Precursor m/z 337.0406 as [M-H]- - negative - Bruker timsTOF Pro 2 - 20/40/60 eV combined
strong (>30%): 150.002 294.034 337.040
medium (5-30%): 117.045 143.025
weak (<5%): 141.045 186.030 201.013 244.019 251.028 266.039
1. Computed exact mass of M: 338.0474
2. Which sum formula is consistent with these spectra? C16H10N4O3S
3. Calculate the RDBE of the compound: 14
4. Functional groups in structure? amide; benzene ring; furan; thiazole
5. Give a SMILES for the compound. O=C(Nc1cccc(-c2nnco2)c1)c1csc(-c2ccoc2)n1
6. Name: 2-(furan-3-yl)-N-[3-(1,3,4-oxadiazol-2-yl)phenyl]-1,3-thiazole-4-carboxamide
